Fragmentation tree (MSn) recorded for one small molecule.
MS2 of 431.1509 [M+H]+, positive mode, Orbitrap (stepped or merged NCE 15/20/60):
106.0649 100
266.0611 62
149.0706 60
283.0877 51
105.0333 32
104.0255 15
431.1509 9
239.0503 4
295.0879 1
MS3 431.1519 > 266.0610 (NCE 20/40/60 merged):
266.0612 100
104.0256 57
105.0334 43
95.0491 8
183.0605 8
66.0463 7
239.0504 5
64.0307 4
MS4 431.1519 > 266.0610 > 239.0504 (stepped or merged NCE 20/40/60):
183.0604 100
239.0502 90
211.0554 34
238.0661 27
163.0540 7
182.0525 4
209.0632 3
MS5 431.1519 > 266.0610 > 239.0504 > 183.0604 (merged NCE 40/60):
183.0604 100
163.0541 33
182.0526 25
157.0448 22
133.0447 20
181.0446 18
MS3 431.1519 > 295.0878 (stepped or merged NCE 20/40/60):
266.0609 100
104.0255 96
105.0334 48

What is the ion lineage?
C24H20FN4O3+ -(C8H11N3O)-> C16H9FNO2+ -(CHN)-> C15H8FO2+ -(C2O2)-> C13H8F+
C24H20FN4O3+ -(C7H8N2O)-> C17H12FN2O2+
Formula: C24H19FN4O3
Smiles: NC(=O)Nc1ccc(CNC(=O)c2ccccc2-c2ncc(-c3ccc(F)cc3)o2)cc1
